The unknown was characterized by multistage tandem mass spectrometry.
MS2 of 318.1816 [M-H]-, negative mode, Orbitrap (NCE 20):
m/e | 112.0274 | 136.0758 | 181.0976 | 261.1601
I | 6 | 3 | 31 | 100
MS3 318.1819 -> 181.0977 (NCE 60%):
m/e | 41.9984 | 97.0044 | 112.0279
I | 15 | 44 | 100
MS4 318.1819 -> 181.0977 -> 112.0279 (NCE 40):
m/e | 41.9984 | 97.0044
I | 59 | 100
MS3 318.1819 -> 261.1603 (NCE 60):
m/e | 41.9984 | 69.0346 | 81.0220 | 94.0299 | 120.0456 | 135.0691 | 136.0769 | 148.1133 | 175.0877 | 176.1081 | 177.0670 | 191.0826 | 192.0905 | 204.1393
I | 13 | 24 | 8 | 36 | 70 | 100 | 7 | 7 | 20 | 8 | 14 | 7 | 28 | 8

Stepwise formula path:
C17H24N3O3- -(C8H11NO)-> C9H13N2O2- -(C5H9)-> C4H4N2O2-
C17H24N3O3- -(C2H3NO)-> C15H21N2O2-
Formula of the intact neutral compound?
C17H25N3O3
Deduced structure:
O=C(c1cc(CC)c(=O)n(C)c1)N(CC(=O)NC)CC1CCC1
Can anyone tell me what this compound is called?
2-[N-(cyclobutylmethyl)-1-(5-ethyl-1-methyl-6-oxo-1,6-dihydropyridin-3-yl)formamido]-N-methylacetamide
